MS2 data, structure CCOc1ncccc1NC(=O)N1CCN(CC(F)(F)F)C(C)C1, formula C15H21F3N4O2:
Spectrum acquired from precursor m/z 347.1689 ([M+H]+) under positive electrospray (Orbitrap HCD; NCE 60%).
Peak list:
Big peaks, >30% at m/z 137.0343 [C6H5N2O2+].
Mid-size peaks, 5-30% at m/z 58.0649 [C3H8N+],81.0444 [C4H5N2+],109.0394 [C5H5N2O+],126.0522 [C4H7F3N+].
Small peaks, <5% at m/z 70.0285 [C3H4NO+],84.0805 [C5H10N+],106.0460 [C4H6F2N+].
